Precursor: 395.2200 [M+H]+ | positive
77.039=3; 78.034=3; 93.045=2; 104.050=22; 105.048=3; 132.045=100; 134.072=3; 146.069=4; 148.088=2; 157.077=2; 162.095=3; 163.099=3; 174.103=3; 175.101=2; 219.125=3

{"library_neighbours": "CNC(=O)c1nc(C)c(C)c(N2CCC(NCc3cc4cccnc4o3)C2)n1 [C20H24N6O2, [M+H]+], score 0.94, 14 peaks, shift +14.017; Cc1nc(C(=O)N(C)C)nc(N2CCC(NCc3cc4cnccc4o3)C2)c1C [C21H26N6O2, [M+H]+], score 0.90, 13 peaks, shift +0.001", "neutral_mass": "394.2117", "formula": "C21H26N6O2", "groups": "amide; secondary amine; pyridine; pyrrolidine; furan; pyrimidine", "smiles": "CN(C)C(=O)c1nc(C)c(C)c(N2CCC(NCc3cc4ncccc4o3)C2)n1", "name": "4-[(3R)-3-[({furo[3,2-b]pyridin-2-yl}methyl)amino]pyrrolidin-1-yl]-N,N,5,6-tetramethylpyrimidine-2-carboxamide", "instrument": "Bruker timsTOF Pro 2", "collision_energy": "60 eV", "ccs": "186.0"}
